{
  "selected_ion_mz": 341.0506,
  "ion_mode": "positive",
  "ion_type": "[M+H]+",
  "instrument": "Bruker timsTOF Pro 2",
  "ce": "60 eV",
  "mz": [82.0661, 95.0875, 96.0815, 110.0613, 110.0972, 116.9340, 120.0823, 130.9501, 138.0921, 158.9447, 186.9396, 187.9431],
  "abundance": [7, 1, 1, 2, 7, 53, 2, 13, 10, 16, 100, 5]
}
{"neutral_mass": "340.0423", "precursor_ion": "C14H18BrN2O3+", "fragments": "186.9396 C6H4BrO2+, 158.9447 C5H4BrO+, 138.0921 C8H12NO+, 130.9501 C4H4Br+, 116.9340 C3H2Br+, 110.0972 C7H12N+, 82.0661 C5H8N+", "formula": "C14H17BrN2O3", "rdbe": "7", "groups": "amide; lactam; piperidine; furan; aryl bromide", "name": "5-bromo-2-methyl-N-(3-oxo-octahydroindolizin-2-yl)furan-3-carboxamide", "smiles": "Cc1oc(Br)cc1C(=O)NC1CC2CCCCN2C1=O"}
